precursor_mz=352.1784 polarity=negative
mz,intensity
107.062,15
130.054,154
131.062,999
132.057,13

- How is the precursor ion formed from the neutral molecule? [M-H]-
- Which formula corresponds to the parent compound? C19H23N5O2
- Label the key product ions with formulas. 131.062 C8H7N2-, 130.054 C8H6N2-
- Which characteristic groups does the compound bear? amide; benzene ring; imidazole; pyrazole
- 2D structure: Cc1nc2ccccc2n1CCNC(=O)c1n[nH]c2c1CC(C)OC2C
- Instrument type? Bruker timsTOF Pro 2
- Which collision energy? 60 eV
- Collision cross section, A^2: 195.8
